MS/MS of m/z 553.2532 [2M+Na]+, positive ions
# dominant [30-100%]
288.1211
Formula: C14H19NO4
Fragments: 288.1211 C14H19NNaO4+
Instrument: Bruker timsTOF Pro 2
Collision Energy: 20 eV
Ccs: 225.2
